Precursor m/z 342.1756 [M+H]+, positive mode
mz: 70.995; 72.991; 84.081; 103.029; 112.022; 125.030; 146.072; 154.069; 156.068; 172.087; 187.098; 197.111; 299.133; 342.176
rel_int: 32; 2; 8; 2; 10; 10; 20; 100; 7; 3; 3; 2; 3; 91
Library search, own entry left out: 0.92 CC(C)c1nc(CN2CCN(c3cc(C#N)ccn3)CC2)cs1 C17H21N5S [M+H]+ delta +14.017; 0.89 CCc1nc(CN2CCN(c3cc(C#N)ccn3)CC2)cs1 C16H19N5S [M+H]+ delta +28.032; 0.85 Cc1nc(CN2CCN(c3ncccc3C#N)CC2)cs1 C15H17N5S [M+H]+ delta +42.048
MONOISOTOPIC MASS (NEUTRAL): 341.1674
Formula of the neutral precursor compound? C18H23N5S
Tentative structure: c1cc(C#N)cc(N2CCN(Cc3csc(CCCC)n3)CC2)n1
Instrument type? Bruker timsTOF Pro 2
Which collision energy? 20/40/60 eV combined
Collision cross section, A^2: 192.6
